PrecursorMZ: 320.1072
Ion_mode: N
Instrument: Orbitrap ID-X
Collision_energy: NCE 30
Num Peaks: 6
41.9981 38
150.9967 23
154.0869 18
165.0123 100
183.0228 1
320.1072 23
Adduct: [M-H]-
Formula: C15H19N3O3S
Smiles: C(NC(=O)Cn1cnc2sccc2c1=O)C1(O)CCCCC1
